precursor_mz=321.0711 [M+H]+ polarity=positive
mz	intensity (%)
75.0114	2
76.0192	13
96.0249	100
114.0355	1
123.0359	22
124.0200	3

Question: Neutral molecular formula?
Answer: C15H13FN2O3S
Question: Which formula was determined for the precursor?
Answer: C15H14FN2O3S+
Question: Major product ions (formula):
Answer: 124.0200 C6H3FNO+; 123.0359 C6H4FN2+; 96.0249 C5H3FN+
Question: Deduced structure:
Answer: O=C(c1ccc(F)cn1)N1CCS(=O)(=O)c2ccccc2C1
Question: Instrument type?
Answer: Bruker timsTOF Pro 2
Question: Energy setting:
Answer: 60 eV
Question: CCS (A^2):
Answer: 165.4
